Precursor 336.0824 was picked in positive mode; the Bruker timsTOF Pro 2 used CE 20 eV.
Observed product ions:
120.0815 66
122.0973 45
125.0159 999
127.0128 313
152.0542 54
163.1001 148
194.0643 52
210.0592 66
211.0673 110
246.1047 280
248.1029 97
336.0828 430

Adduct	[M+H]+
Neutral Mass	335.0747
Formula	C17H18ClNO2S
Fragments	211.0673 C10H13NO2S+; 210.0592 C10H12NO2S+; 163.1001 C10H13NO+; 125.0159 C7H6Cl+; 120.0815 C8H10N+
Diagnostic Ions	125.0159 = chlorobenzyl
Groups	amide, benzene ring, aryl chloride
Name	2-[(3-chlorophenyl)methanesulfinyl]-N-(2,6-dimethylphenyl)acetamide
Smiles	c1ccc(C)c(NC(=O)CS(=O)Cc2cccc(Cl)c2)c1C
